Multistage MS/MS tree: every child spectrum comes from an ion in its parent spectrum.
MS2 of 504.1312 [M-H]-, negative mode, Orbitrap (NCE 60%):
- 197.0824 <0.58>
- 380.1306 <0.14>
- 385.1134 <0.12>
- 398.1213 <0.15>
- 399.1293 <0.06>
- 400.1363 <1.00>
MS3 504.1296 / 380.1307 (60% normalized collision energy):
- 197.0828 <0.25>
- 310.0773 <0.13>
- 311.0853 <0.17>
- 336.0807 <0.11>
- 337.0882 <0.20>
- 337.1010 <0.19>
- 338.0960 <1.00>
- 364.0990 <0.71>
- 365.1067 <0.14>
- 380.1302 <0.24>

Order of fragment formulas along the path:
C26H20F2N5O2S-, minus C3H5FO2S gives C23H15FN5-
{"formula": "C26H21F2N5O2S", "class": "Benzimidazoles / Phenylbenzimidazoles", "smiles": "Cn1cc(-c2ccc3c(c2)ncn3-c2cc(NS(=O)(=O)C3CC3)cc(-c3ccc(F)cc3F)c2)cn1"}
